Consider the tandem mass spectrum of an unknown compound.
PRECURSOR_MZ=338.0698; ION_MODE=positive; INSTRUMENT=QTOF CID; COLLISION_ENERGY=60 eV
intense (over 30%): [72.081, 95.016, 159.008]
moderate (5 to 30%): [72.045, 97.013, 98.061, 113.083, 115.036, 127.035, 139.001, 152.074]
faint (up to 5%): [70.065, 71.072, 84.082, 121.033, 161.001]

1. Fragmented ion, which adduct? [M+H]+
2. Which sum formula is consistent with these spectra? C13H17F2NO3S2
3. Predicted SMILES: CC(CS(C)(=O)=O)N(C)C(=O)CSc1ccc(F)c(F)c1
